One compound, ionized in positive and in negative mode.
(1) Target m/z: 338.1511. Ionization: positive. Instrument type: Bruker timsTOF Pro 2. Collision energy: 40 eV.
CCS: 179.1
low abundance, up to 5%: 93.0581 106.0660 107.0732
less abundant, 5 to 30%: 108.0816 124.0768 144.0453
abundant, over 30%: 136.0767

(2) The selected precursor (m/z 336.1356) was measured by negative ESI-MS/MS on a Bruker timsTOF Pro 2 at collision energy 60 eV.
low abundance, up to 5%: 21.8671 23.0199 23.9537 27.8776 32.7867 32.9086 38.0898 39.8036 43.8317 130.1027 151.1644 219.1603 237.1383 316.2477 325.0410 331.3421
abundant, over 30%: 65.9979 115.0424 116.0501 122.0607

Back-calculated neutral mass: 337.1438 from 338.1511 as [M+H]+, 337.1429 from 336.1356 as [M-H]-.
Formula	C19H19N3O3
Fragments	from the [M+H]+ precursor, 144.0453 C9H6NO+; 136.0767 C8H10NO+; 124.0768 C7H10NO+; 108.0816 C7H10N+; 93.0581 C6H7N+
Smiles	Cc1cc(C)c(CNC(=O)c2c(-c3ccccc3)noc2C)c(=O)[nH]1
Name	N-[(4,6-dimethyl-2-oxo-1,2-dihydropyridin-3-yl)methyl]-5-methyl-3-phenyl-1,2-oxazole-4-carboxamide
